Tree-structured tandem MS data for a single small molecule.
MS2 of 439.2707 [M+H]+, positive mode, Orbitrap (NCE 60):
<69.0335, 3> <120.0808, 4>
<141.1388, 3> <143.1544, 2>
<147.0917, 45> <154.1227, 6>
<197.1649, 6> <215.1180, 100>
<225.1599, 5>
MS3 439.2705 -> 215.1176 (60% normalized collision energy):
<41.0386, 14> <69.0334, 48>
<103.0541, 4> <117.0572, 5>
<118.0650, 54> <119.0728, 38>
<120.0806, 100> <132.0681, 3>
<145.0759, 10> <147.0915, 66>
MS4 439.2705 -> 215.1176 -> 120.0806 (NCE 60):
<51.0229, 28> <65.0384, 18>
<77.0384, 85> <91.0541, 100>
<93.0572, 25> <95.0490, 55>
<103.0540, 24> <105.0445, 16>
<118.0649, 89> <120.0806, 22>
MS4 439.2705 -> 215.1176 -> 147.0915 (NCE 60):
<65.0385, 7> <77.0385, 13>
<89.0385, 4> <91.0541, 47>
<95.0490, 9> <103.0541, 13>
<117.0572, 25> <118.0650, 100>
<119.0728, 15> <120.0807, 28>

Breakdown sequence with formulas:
C25H35N4O3+ -(C12H20N2O2)-> C13H15N2O+ -(C5H5NO)-> C8H10N+
C25H35N4O3+ -(C12H20N2O2)-> C13H15N2O+ -(C4H4O)-> C9H11N2+
Neutral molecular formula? C25H34N4O3
Please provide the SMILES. CCCCN1CCN(C(=O)C2CC(=O)N(c3ccc4c(c3)CCN4C(=O)C3CC3)C2)CC1
Name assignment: 4-(4-BUTYLPIPERAZINE-1-CARBONYL)-1-(1-CYCLOPROPANECARBONYL-2,3-DIHYDRO-1H-INDOL-5-YL)PYRROLIDIN-2-ONE
